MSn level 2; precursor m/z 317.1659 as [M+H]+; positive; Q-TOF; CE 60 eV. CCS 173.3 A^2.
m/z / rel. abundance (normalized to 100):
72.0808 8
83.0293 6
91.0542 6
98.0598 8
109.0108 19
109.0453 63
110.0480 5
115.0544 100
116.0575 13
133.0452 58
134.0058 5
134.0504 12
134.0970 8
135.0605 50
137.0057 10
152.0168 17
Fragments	133.0452 C9H6F+; 115.0544 C9H7+; 109.0453 C7H6F+
Formula	C18H21FN2O2
Rdbe	9
Groups	amide; lactam; benzene ring; aryl fluoride
Smiles	O=C(CC=Cc1cccc(F)c1)NCC1CC(=O)N(C2CC2)C1
